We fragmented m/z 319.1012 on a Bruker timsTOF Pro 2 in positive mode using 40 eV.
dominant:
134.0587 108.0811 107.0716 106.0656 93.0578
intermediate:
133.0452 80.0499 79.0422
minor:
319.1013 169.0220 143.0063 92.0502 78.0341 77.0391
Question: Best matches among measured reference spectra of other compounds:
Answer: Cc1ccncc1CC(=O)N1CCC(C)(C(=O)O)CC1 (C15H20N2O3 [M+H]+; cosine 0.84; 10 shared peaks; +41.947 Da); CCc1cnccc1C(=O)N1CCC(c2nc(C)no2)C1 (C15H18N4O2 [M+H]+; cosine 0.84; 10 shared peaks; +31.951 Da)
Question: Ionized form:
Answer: [M+H]+
Question: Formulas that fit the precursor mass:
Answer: C17H16ClFN2O (+1.3 ppm), C11H18ClF3N2O3 (-5.9 ppm), C9H22N2O6S2 (+6.3 ppm), C10H19FO10 (-7.2 ppm); 66 CHNOPSFCl formulas within 10 ppm
Question: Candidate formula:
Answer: C17H16ClFN2O
Question: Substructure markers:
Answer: 77.0391 = phenyl
Question: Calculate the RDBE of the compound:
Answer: 10
Question: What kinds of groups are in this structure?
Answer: amide; benzene ring; pyridine; aryl fluoride; aryl chloride
Question: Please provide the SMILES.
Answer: CC(C(=O)NC1CC1c1ccc(Cl)c(F)c1)c1ccncc1
